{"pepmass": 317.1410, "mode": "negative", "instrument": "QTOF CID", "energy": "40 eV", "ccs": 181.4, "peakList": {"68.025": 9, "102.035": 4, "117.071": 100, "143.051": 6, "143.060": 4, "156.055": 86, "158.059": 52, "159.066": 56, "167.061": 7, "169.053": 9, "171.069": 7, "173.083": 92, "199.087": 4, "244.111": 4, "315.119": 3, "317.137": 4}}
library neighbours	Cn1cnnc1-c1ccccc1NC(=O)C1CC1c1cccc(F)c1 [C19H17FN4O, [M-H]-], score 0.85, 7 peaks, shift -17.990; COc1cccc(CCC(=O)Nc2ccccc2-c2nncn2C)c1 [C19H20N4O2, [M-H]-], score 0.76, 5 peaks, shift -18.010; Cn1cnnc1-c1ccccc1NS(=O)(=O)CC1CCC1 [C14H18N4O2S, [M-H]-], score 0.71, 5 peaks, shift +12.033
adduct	[M-H]-
neutral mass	318.1481
candidate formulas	C19H18N4O (+0.7 ppm), C9H19FN10S (-5.1 ppm), C11H25ClF2N4S (+8.2 ppm); 38 CHNOPSFCl formulas within 10 ppm
formula	C19H18N4O
fragments	173.083 C9H9N4-, 156.055 C9H6N3-, 117.071 C9H9-
smiles	Cn1cnnc1-c1ccccc1NC(=O)C1CC1c1ccccc1
name	N-[2-(4-methyl-4H-1,2,4-triazol-3-yl)phenyl]-2-phenylcyclopropane-1-carboxamide
